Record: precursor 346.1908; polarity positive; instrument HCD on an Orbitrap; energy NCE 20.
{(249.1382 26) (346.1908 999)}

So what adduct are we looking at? [M+H]+
Write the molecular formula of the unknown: C22H23N3O
Precursor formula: C22H24N3O+
Compound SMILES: Cc1ccccc1Cn1cc(-c2ccncc2)cc1C(=O)NCC1CC1
Can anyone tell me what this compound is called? N-(CYCLOPROPYLMETHYL)-1-[(2-METHYLPHENYL)METHYL]-4-(PYRIDIN-4-YL)-1H-PYRROLE-2-CARBOXAMIDE
